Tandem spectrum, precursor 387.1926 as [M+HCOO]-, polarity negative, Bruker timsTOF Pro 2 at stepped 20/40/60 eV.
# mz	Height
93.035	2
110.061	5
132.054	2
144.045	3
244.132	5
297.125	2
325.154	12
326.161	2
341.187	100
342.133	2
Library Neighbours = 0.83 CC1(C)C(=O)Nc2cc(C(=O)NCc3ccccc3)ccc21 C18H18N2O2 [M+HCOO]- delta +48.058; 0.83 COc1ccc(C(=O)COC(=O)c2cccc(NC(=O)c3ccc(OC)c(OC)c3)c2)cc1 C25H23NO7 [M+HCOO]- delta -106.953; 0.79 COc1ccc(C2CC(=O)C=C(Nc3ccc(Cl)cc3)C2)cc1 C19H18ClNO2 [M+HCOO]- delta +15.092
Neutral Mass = 342.1943
Formula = C20H26N2O3
Neutral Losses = CH2O2 (formic acid from the adduct) to 341.187
Smiles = C1(C(=O)N2CCCC(C(=O)NC3(c4cccc(OC)c4)CC3)C2)CC1
